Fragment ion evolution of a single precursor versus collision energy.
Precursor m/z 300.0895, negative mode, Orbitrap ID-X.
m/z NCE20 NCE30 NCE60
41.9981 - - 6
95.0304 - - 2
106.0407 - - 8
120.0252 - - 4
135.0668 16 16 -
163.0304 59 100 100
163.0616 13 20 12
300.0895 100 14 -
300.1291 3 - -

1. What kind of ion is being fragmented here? [M-H]-
2. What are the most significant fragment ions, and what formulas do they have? 163.0616 C7H7N4O-, 135.0668 C6H7N4-
3. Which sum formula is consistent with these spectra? C14H12FN5O2
4. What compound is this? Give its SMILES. Cc1cc(-c2nnc(NC(=O)c3ccc(F)cc3)o2)n(C)n1
